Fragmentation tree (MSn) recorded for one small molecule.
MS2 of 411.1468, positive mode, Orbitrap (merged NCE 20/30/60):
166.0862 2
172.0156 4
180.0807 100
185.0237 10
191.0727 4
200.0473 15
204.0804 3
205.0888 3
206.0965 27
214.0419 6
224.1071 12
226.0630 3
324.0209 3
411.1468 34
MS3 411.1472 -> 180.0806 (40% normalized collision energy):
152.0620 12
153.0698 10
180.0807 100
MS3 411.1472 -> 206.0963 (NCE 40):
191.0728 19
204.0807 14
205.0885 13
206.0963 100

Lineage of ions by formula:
C23H24ClN2O3+ -(C10H14ClNO3)-> C13H10N+
C23H24ClN2O3+ -(C8H12ClNO3)-> C15H12N+
Which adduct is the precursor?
[M+H]+
Elemental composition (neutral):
C23H23ClN2O3
Enter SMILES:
c1(OC)cc(NCC(O)Cn2c3ccccc3c3ccccc32)c(OC)cc1Cl
